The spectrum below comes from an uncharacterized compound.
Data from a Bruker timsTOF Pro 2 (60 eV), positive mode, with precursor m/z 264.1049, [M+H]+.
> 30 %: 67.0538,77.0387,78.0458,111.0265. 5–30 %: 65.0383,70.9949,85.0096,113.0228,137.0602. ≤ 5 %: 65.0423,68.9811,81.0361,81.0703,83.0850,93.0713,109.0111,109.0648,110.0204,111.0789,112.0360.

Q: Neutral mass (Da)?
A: 263.0980
Q: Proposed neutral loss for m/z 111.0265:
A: C8H11NO2
Q: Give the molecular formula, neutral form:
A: C14H17NO2S
Q: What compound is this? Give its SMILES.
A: Cc1oc(C)c(C(=O)NC(C)c2cccs2)c1C
